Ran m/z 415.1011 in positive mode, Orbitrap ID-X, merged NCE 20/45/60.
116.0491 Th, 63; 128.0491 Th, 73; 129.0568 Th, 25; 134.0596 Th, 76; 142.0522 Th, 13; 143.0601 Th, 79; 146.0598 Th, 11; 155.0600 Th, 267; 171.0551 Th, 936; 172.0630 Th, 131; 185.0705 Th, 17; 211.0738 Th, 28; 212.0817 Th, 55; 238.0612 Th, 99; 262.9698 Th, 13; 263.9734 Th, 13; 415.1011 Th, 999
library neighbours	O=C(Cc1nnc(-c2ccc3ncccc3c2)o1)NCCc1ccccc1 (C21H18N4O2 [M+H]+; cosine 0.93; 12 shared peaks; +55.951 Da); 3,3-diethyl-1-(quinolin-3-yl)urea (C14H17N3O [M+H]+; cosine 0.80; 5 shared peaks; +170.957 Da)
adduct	[M+H]+
candidate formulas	C20H13F3N4O3 (-0.4 ppm), C14H20F6O5S (+0.6 ppm), C13H18F4N6OS2 (+4.5 ppm); 128 CHNOPSFCl formulas within 5 ppm
formula	C20H13F3N4O3
rdbe	15
groups	amide; benzene ring; pyridine; trifluoromethyl
smiles	O=C(Cc1nnc(-c2ccc3ncccc3c2)o1)Nc1ccc(OC(F)(F)F)cc1
